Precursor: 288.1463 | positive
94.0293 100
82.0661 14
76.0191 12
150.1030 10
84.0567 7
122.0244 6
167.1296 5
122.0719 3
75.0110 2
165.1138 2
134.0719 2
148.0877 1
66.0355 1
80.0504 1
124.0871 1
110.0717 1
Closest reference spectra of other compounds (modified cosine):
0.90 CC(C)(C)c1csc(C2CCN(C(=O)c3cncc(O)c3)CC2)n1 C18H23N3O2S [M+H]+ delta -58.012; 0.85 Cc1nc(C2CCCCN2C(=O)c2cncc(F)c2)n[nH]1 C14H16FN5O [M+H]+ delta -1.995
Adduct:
[M+H]+
Candidate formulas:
C9H20F3N5S (-0.4 ppm), C14H17N5O2 (+2.8 ppm), C14H25NOS2 (+4.4 ppm), C7H22FN7S2 (+9.8 ppm), C9H15F2N9 (-9.8 ppm); 19 CHNOPSFCl formulas within 10 ppm
Molecular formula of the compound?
C14H17N5O2
Structure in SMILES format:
Cn1cnnc1C1CCN(C(=O)c2cncc(O)c2)CC1
Instrument:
Bruker timsTOF Pro 2
CE:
60 eV
CCS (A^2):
166.1
